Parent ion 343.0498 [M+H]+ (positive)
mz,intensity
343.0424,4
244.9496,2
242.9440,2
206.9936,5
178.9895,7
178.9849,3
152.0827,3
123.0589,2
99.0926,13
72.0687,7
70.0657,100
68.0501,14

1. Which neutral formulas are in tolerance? C15H16ClO5P (+0.4 ppm), C12H14ClF3N2O2S (+2.5 ppm), C8H7F5N8S (-2.7 ppm), C12H8F6N2O3 (-4.1 ppm); 129 CHNOPSFCl formulas within 10 ppm
2. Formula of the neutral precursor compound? C12H14ClF3N2O2S
3. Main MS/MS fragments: 99.0926 C5H11N2+, 72.0687 C3H8N2+, 70.0657 C4H8N+, 68.0501 C4H6N+
4. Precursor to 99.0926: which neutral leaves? C7H4ClF3O2S
5. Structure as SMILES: CN(C1CCNC1)S(=O)(=O)c1ccc(Cl)c(C(F)(F)F)c1
6. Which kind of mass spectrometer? Bruker timsTOF Pro 2
7. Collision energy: 40 eV
8. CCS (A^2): 173.0
